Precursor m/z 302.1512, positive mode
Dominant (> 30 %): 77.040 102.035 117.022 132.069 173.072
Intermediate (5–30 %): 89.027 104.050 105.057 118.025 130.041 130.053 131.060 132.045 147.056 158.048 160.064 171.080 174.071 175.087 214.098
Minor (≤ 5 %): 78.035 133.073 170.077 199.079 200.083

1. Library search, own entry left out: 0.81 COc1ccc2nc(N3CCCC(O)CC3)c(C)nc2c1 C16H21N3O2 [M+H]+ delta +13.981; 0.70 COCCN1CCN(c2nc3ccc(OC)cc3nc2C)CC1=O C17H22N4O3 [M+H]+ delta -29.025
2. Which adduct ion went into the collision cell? [M+H]+
3. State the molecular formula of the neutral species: C16H19N3O3
4. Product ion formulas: 214.098 C12H12N3O+, 173.072 C10H9N2O+, 160.064 C9H8N2O+, 158.048 C9H6N2O+, 132.069 C8H8N2+, 131.060 C8H7N2+, 130.053 C8H6N2+, 77.040 C6H5+
5. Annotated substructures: carboxylic acid, methoxy, benzene ring, pyrrolidine
6. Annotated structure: COc1ccc2nc(N3CC(C)C(C(=O)O)C3)c(C)nc2c1
7. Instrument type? Bruker timsTOF Pro 2
8. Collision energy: 60 eV
